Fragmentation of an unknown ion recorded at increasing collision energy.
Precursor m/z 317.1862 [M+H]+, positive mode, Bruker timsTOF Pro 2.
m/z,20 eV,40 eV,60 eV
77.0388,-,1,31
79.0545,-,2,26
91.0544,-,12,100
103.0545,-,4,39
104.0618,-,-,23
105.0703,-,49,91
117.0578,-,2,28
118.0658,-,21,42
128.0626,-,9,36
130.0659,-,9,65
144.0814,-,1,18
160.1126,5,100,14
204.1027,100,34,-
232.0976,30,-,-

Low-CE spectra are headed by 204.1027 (C12H14NO2+); high-CE spectra are headed by 91.0544 (C7H7+).
1. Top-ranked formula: C18H24N2O3
2. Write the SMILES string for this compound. O=C(NCC1CCC1)C(Cc1ccccc1)N1CCCOC1=O
3. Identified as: N-(cyclobutylmethyl)-2-(2-oxo-1,3-oxazinan-3-yl)-3-phenylpropanamide
